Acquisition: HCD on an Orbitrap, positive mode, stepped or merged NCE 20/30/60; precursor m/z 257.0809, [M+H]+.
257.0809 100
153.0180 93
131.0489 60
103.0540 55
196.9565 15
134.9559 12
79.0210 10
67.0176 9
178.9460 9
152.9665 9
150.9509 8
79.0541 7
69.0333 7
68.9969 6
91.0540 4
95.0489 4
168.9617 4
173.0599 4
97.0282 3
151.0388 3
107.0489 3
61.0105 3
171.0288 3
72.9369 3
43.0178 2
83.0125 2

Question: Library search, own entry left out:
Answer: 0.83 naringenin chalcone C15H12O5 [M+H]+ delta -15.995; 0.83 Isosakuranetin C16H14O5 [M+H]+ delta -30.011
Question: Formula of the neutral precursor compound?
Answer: C15H12O4
Question: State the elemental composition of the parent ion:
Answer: C15H13O4+
Question: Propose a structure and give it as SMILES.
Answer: O=C(C=Cc1ccccc1)c1c(O)cc(O)cc1O
Question: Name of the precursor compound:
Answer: Pinocembrin chalcone
